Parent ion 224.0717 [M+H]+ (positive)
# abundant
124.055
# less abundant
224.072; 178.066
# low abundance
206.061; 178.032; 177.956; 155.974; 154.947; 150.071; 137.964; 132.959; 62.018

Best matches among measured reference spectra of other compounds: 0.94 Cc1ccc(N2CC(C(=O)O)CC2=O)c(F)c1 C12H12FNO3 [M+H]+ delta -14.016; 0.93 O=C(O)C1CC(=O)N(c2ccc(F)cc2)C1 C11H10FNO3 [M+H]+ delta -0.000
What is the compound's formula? C11H10FNO3
For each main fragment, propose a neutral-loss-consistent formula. 178.066 C10H9FNO+; 124.055 C7H7FN+
Functional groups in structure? carboxylic acid; lactam; benzene ring; aryl fluoride
Structural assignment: O=C(O)C1CC(=O)N(c2cccc(F)c2)C1
Instrument: Orbitrap ID-X
CE: NCE 30
